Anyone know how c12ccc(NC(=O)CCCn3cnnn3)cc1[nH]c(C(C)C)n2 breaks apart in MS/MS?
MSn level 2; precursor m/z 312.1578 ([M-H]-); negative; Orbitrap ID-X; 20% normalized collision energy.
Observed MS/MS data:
mz_array: [312.157,284.151,242.129,200.082,174.103,109.040,41.014]
intensity_array: [79,100,21,5,50,16,4]
